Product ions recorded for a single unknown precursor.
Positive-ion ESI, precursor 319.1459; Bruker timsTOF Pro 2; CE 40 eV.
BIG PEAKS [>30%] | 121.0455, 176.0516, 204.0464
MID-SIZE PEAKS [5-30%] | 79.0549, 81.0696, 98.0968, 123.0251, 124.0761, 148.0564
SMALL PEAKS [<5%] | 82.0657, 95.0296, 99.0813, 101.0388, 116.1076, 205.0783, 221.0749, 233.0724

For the [M+H]+ case the neutral comes to 319.1459 - 1.0073 = 318.1386 Da.
Within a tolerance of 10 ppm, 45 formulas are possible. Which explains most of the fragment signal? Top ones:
C17H19FN2O3 +2.1 ppm, 100%
C10H16F2N8O2 +6.9 ppm, 87%
C12H22N4O4S +7.7 ppm, 89%
Result: C17H19FN2O3 explains the most MS/MS signal at +2.1 ppm, RDBE 9.
Given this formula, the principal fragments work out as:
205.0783 C11H10FN2O+, loss of C6H10O2
204.0464 C11H7FNO2+, loss of C6H13NO
176.0516 C10H7FNO+, loss of C7H13NO2
148.0564 C9H7FN+, loss of C8H13NO3
124.0761 C7H10NO+, loss of C10H10FNO2
116.1076 C6H14NO+, loss of C11H6FNO2
98.0968 C6H12N+, loss of C11H8FNO3
95.0296 C6H4F+, loss of C11H16N2O3
81.0696 C6H9+, loss of C11H11FN2O3
Substructure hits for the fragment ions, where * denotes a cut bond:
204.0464 *C(=O)Cc1coc(-c2ccc(F)cc2)n1
176.0516 *Cc1coc(-c2ccc(F)cc2)n1
124.0761 *C(=O)N1CCC(*)C1(C)C
116.1076 *N1CCC(O)C1(C)C
The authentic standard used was 2-[2-(4-fluorophenyl)-1,3-oxazol-4-yl]-1-(3-hydroxy-2,2-dimethylpyrrolidin-1-yl)ethan-1-one, C17H19FN2O3, SMILES C(C(=O)N1CCC(O)C1(C)C)c1coc(-c2ccc(F)cc2)n1.
Isomeric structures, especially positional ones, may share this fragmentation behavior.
